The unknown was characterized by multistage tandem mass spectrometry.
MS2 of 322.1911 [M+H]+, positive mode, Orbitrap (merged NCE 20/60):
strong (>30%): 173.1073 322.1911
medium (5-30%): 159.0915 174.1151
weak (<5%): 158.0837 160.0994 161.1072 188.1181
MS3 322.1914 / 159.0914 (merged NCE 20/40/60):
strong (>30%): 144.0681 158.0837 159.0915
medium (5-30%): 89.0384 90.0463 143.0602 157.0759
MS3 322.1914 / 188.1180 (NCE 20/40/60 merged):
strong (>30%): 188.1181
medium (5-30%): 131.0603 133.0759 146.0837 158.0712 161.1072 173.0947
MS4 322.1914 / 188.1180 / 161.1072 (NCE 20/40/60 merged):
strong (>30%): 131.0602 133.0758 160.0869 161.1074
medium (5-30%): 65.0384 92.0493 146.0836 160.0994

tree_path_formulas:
C20H24N3O+, minus C10H13NO gives C10H11N2+
C20H24N3O+, minus C9H10O gives C11H14N3+, minus CHN gives C10H13N2+
Assigned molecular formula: C20H23N3O. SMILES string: CCc1nc2cc(CNC(=O)Cc3ccccc3C)ccc2n1C. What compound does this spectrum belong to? N-[(2-ETHYL-1-METHYL-1H-1,3-BENZODIAZOL-5-YL)METHYL]-2-(2-METHYLPHENYL)ACETAMIDE.
